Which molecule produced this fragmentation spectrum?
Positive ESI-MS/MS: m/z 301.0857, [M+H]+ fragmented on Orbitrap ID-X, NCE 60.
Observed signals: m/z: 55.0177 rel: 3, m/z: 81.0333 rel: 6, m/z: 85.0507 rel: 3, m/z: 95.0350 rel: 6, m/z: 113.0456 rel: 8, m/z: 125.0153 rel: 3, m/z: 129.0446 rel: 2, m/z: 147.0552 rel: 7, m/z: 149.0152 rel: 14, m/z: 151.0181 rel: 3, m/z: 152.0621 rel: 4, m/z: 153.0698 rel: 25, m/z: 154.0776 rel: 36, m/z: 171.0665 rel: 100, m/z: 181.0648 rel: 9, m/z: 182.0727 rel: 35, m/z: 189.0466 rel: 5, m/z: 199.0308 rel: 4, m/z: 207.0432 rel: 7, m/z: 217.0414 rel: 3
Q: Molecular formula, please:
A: C15H13ClN4O
Q: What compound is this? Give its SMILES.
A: n12ncnc1NC(c1ccccc1Cl)CC2c1ccco1
